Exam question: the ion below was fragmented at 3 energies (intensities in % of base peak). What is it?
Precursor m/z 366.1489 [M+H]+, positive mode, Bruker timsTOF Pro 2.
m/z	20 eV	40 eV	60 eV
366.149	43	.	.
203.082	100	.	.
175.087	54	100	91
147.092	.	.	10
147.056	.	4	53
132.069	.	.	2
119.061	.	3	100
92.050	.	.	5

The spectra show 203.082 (C11H11N2O2+) as the strongest signal at low energy, with 119.061 (C7H7N2+) taking its place at high energy.
Question: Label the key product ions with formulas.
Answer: 203.082 C11H11N2O2+, 175.087 C10H11N2O+, 147.056 C8H7N2O+, 119.061 C7H7N2+
Question: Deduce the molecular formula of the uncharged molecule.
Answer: C17H23N3O4S
Question: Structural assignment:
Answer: O=S(C)(=O)C1CCCN(C(=O)Cn2c(=O)n(CC)c3ccccc32)C1
Question: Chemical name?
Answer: 1-ethyl-3-[2-(3-methanesulfonylpiperidin-1-yl)-2-oxoethyl]-2,3-dihydro-1H-1,3-benzodiazol-2-one
